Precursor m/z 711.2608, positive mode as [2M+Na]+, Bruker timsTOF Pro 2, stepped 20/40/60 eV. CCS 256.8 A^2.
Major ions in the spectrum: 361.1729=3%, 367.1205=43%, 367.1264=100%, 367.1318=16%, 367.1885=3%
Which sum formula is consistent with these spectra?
C16H19F3N2O3
Predicted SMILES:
O=C(CNC(=O)c1ccc(C(F)(F)F)cc1)NCCC1CCCO1
